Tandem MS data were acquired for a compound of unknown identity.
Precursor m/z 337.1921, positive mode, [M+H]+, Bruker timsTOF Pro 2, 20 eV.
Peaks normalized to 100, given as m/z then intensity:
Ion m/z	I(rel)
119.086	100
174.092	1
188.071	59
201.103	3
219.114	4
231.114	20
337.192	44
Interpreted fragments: 231.114 C13H15N2O2+; 188.071 C11H10NO2+; 119.086 C9H11+
Product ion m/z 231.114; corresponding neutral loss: C8H10
Formula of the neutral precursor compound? C21H24N2O2
Ring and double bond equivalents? 11
Predicted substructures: amide, benzene ring
Resolved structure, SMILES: c1ccc(C)c(CN(C)C(=O)c2cccc(NC(=O)C3CC3)c2)c1C
